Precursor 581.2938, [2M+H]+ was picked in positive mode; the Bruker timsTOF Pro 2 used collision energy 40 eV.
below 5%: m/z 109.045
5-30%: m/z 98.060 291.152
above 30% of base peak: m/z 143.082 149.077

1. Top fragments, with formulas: 149.077 C10H10F+; 143.082 C6H11N2O2+; 98.060 C5H8NO+
2. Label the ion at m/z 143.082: C6H11N2O2+
3. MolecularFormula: C16H19FN2O2
4. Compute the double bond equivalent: 8
5. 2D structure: c1c(F)ccc2c1CCCC2NC(=O)C1CCCC(=O)N1
